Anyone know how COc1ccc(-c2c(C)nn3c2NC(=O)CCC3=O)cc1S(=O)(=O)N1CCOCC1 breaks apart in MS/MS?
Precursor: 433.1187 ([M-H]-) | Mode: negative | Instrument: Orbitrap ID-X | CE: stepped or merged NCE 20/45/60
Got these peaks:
172.063 (9)
187.074 (37)
213.053 (3)
214.061 (6)
224.082 (3)
240.077 (3) [C13H10N3O2-]
241.085 (4)
254.093 (3) [C14H12N3O2-]
269.080 (100)
282.088 (4) [C15H12N3O3-]
284.067 (2)
333.043 (7)
336.089 (7)
418.096 (5) [C18H18N4O6S-]
433.119 (64) [C19H21N4O6S-]
